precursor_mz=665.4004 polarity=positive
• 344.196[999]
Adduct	[2M+Na]+
Neutral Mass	321.2052
Formula	C17H27N3O3
Instrument	Bruker timsTOF Pro 2
Collision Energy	stepped 20/40/60 eV
Ccs	249.9
